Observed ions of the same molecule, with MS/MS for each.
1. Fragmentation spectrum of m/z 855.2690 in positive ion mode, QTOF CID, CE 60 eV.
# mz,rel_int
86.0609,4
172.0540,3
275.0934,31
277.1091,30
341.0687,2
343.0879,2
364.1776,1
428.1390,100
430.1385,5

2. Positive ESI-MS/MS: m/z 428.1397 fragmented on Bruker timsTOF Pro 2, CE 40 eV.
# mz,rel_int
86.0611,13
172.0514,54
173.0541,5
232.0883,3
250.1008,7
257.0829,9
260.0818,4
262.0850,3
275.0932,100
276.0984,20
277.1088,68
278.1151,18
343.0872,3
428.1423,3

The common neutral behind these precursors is 427.1309 from 855.2690 as [2M+H]+; 427.1324 from 428.1397 as [M+H]+.
formula: C20H21N5O4S
fragments: from the [M+H]+ precursor, 277.1088 C16H13N4O+; 275.0932 C16H11N4O+; 257.0829 C16H9N4+; 172.0514 C9H6N3O+; 86.0611 C4H8NO+
smiles: Cc1ccc(NC(=O)c2cnn(-c3cccnc3)c2)cc1S(=O)(=O)N1CCOCC1
name: N-[4-methyl-3-(morpholine-4-sulfonyl)phenyl]-1-(pyridin-3-yl)-1H-pyrazole-4-carboxamide
